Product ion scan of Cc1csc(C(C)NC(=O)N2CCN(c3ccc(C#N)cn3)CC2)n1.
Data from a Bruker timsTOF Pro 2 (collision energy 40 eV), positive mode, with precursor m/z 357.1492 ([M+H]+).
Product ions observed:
73.0109:3 126.0379:100 128.0344:5 146.0718:10 169.0440:6 172.0874:2 189.1139:2
